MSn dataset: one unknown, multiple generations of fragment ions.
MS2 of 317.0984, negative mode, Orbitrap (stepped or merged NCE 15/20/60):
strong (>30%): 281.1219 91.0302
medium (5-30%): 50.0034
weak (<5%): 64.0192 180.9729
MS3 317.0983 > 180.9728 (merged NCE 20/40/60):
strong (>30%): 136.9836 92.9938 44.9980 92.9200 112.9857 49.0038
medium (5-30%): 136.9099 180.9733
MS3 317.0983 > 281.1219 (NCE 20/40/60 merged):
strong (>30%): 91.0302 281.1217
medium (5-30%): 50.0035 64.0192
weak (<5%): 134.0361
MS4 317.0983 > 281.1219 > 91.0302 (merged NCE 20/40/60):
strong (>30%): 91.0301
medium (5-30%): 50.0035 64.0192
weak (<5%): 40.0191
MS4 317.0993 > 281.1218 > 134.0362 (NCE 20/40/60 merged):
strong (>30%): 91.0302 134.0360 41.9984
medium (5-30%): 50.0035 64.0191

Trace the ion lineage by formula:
C13H16ClF2N4O- -(ClH)-> C13H15F2N4O- -(C8H12F2N2O)-> C5H3N2-
C13H16ClF2N4O- -(ClH)-> C13H15F2N4O- -(C7H11F2N)-> C6H4N3O-
{"adduct": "[M+Cl]-", "formula": "C13H16F2N4O", "smiles": "C(=O)(NC1CCN(CC(F)F)CC1)c1ccc(C#N)[nH]1"}
